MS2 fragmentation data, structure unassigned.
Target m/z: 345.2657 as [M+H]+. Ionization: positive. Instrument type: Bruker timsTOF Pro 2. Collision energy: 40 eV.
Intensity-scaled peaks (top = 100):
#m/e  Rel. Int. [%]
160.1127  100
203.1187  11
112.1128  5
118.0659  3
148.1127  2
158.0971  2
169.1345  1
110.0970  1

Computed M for [M+H]+: 345.2657 - 1.0073 = 344.2584
With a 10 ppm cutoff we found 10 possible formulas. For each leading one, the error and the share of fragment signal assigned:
C17H33FN4O2 -1.0 ppm, 6%
C20H32N4O +2.4 ppm, 100%
C18H37N2O2P -2.4 ppm, 8%
C10H30F2N10O +3.5 ppm, 10%
C13H29FN10 +6.8 ppm, 7%
Preferred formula C20H32N4O -- +2.4 ppm, RDBE 7, strongest fragment support.
Identify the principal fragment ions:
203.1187 C12H15N2O+, loss of C8H18N2
160.1127 C11H14N+, loss of C9H19N3O
112.1128 C7H14N+, loss of C13H19N3O
Fragmentation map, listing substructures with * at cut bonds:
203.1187 *C(=O)NCc1ccccc1N1CCCC1
160.1127 *Cc1ccccc1N1CCCC1
112.1128 *C1CCN(CC)CC1
With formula C20H32N4O, the structure that explains the spectrum is c1(N2CCCC2)ccccc1CNC(=O)N(C)C1CCN(CC)CC1.
